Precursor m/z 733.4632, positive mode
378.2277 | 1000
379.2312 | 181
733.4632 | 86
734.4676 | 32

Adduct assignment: [2M+Na]+. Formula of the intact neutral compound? C20H29N5O. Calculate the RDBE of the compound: 9. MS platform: Bruker timsTOF Pro 2. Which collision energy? 20 eV. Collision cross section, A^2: 275.0.
